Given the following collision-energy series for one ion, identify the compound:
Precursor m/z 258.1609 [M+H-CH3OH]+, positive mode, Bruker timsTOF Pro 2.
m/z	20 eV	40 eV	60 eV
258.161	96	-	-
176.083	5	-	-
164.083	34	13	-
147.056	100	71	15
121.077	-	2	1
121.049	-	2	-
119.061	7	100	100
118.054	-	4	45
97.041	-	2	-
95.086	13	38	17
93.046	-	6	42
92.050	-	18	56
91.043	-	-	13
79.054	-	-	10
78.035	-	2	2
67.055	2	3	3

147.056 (C8H7N2O+) is most intense at low collision energy but is overtaken by 119.061 (C7H7N2+) at high collision energy.
1. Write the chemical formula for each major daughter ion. 164.083 C8H10N3O+; 147.056 C8H7N2O+; 119.061 C7H7N2+; 118.054 C7H6N2+; 95.086 C7H11+; 93.046 C5H5N2+; 92.050 C6H6N+; 91.043 C6H5N+
2. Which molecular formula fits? C16H23N3O2
3. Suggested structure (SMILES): COC1(CNC(=O)c2cnc(C3CC3)nc2)CCCCC1
4. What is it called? 2-cyclopropyl-N-[(1-methoxycyclohexyl)methyl]pyrimidine-5-carboxamide
